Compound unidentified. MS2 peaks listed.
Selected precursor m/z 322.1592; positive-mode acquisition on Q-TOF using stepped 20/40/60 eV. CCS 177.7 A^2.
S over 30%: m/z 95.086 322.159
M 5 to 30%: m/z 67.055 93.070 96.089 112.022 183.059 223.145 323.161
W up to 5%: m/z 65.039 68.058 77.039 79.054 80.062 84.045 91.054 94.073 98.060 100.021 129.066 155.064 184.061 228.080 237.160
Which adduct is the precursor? [M+H]+. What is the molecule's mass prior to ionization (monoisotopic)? 321.1511. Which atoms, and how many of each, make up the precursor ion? C16H24N3O2S+. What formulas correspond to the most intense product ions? 183.059 C8H11N2OS+, 112.022 C5H6NS+, 95.086 C7H11+, 93.070 C7H9+, 67.055 C5H7+. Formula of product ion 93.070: C7H9+. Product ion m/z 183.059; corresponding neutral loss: C8H13NO. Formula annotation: C16H23N3O2S. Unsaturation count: 7. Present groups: amide; tertiary amine; morpholine; thiazole. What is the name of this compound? N-(dicyclopropylmethyl)-2-[2-(1,3-thiazol-2-yl)morpholin-4-yl]acetamide. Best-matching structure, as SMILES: O=C(CN1CCOC(c2nccs2)C1)NC(C1CC1)C1CC1.
